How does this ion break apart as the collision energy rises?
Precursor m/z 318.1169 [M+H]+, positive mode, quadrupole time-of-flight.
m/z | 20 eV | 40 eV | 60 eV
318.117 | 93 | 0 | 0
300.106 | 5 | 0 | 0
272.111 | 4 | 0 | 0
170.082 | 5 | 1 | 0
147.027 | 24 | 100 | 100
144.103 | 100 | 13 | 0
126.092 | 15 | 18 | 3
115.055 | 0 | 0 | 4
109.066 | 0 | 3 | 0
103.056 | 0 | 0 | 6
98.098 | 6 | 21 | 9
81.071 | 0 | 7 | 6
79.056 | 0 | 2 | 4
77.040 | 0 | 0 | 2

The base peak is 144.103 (C7H14NO2+) when the collision energy is low and 147.027 (C9H7S+) when it is high.
Fragments	147.027 C9H7S+, 144.103 C7H14NO2+, 126.092 C7H12NO+, 98.098 C6H12N+
Formula	C17H19NO3S
Smiles	CC1CCC(C(=O)O)CN1C(=O)Cc1csc2ccccc12
